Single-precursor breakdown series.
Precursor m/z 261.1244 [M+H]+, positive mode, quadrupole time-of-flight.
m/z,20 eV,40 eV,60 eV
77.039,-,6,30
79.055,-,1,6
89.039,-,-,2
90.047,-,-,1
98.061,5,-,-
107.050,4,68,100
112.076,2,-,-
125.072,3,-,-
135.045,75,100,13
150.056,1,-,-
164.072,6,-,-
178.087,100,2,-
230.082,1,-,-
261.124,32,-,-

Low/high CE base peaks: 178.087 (C10H12NO2+) / 107.050 (C7H7O+).
1. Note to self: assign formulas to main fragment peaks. 178.087 C10H12NO2+; 135.045 C8H7O2+; 107.050 C7H7O+; 77.039 C6H5+
2. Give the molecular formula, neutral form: C14H16N2O3
3. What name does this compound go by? 4-({methyl[(5-methyl-1,2-oxazol-3-yl)methyl]amino}methyl)benzoic acid
4. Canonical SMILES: Cc1cc(CN(C)Cc2ccc(C(=O)O)cc2)no1
